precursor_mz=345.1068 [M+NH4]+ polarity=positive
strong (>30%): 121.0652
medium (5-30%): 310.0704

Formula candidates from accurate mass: C9H17N3O8S (-2.0 ppm), C15H15F2NO3S (-3.4 ppm), C11H11F2N7OS (+4.9 ppm); 70 CHNOPSFCl formulas within 10 ppm
Which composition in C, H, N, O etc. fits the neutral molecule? C15H15F2NO3S
Note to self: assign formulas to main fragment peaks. 310.0704 C15H14F2NO2S+; 121.0652 C8H9O+
Give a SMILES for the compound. Fc1cc(S(=O)(=O)NCc2cccc(CO)c2)c(F)cc1C
Which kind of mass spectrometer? Bruker timsTOF Pro 2
Which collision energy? 20 eV
Collision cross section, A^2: 176.9
